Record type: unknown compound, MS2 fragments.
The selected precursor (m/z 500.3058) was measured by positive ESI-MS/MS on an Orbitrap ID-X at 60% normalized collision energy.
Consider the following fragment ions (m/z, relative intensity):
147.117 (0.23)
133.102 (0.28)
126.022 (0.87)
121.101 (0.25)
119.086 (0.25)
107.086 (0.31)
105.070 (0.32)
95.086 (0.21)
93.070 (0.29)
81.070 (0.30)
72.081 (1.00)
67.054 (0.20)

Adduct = [M+H]+
Formula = C26H45NO6S
Smiles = C12CCC3(C)C(C(C)CCC(=O)NCCS(=O)(=O)O)CCC3C1C(O)CC1CC(O)CCC12C
Main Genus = Homo
